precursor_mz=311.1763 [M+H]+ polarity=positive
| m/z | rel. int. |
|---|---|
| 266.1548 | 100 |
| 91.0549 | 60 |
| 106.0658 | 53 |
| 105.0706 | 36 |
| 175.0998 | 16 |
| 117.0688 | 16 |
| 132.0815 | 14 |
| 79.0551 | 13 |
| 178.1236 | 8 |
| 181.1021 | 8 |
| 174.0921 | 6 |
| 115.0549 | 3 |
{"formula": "C19H22N2O2", "fragments": "266.1548 C18H20NO+; 106.0658 C7H8N+; 91.0549 C7H7+", "neutral_losses": "CH3NO (formamide (or NH3 + CO)) to 266.1548", "smiles": "NC(C(=O)N1CCOC(Cc2ccccc2)C1)c1ccccc1", "instrument": "Bruker timsTOF Pro 2", "collision_energy": "40 eV", "ccs": "172.1"}
